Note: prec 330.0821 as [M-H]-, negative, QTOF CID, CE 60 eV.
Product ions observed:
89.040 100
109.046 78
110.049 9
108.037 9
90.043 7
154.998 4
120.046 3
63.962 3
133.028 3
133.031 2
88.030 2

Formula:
C14H18FNO5S
Please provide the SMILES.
COCC1(C(=O)O)CCCN1S(=O)(=O)c1cccc(C)c1F
